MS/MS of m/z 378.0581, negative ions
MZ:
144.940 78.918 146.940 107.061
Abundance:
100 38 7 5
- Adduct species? [M-H]-
- Monoisotopic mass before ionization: 379.0644
- What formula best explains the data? C15H18BrN5O2
- Any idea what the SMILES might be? CC1Cc2c(C(=O)N3CC(n4cc(Br)cn4)C3)n[nH]c2C(C)O1
- Instrument: Bruker timsTOF Pro 2
- CE: 60 eV
- CCS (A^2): 198.8
